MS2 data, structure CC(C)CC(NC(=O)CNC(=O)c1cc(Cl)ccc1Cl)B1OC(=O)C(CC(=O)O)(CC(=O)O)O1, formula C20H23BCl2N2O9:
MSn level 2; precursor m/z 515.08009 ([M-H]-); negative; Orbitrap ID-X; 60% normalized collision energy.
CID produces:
major | 111.00885 [C5H3O3-]
moderate | 67.01879 [C4H3O-], 85.02943 [C4H5O2-]
minor | 83.01377 [C4H3O2-], 129.01933 [C5H5O4-]
